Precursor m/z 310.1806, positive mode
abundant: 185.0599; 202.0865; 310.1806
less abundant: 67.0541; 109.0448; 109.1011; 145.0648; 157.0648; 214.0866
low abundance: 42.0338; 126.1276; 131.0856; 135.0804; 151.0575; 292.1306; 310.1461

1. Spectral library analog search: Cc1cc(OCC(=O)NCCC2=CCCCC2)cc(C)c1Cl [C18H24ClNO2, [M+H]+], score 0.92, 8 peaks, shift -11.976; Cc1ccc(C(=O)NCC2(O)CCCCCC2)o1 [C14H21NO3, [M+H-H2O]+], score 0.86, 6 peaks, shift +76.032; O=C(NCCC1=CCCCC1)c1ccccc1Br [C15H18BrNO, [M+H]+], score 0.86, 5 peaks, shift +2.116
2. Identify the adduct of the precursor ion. [M+H]+
3. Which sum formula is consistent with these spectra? C20H23NO2
4. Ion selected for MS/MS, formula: C20H24NO2+
5. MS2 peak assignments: 214.0866 C13H12NO2+, 202.0865 C12H12NO2+, 185.0599 C12H9O2+, 157.0648 C11H9O+, 145.0648 C10H9O+, 109.1011 C8H13+, 67.0541 C5H7+
6. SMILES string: O=C(COc1ccc2ccccc2c1)NCCC1=CCCCC1
7. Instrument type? Orbitrap ID-X
8. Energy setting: NCE 20%
